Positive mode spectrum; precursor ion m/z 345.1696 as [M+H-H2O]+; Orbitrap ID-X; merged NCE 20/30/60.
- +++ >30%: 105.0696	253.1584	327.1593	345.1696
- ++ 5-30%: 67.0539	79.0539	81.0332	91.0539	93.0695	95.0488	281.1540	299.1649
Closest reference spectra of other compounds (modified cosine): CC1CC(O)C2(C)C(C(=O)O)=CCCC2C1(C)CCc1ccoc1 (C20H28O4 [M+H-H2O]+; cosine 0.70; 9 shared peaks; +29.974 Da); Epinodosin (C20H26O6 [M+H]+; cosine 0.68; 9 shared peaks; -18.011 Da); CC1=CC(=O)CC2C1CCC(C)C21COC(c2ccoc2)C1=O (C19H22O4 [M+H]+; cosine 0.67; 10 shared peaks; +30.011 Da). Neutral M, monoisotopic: 362.1729. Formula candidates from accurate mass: C20H26O6 (-0.1 ppm), C13H26N6O4S (-2.0 ppm), C13H23FN6O5 (+4.1 ppm); 34 CHNOPSFCl formulas within 5 ppm. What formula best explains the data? C20H26O6. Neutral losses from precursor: H2O (water) to 327.1593, CH2O2 (formic acid (or H2O + CO)) to 299.1649. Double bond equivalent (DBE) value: 8. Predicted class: Prenol lipids / Terpene lactones. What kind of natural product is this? Terpenoids > Diterpenoids. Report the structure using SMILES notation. CC1CC(O)C23COC(O)C2CCCC3C12CC(c1ccoc1)OC2=O. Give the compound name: Teukotschyn. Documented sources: Teucrium kotschyanum, Teucrium resupinatum, Teucrium polium, among others.
